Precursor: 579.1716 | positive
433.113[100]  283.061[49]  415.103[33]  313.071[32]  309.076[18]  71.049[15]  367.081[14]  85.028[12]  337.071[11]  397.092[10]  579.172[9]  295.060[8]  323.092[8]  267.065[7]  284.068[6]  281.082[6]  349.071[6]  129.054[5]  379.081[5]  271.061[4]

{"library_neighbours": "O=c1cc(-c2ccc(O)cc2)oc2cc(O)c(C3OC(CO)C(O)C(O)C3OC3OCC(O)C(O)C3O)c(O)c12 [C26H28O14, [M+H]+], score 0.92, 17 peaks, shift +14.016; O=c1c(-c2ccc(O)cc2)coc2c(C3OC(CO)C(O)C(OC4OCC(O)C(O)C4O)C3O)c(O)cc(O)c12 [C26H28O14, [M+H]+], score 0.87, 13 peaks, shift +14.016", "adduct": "[M+H]+", "formula": "C27H30O14", "precursor_ion": "C27H31O14+", "fragments": "433.113 C21H21O10+; 415.103 C21H19O9+; 283.061 C16H11O5+", "class": "Flavonoid glycosides", "smiles": "CC1OC(OC2C(c3c(O)cc4oc(-c5ccc(O)cc5)cc(=O)c4c3O)OC(CO)C(O)C2O)C(O)C(O)C1O", "name": "isovitexin 2''-O-rhamnoside", "instrument": "Orbitrap ID-X", "collision_energy": "merged NCE 15/20/60"}
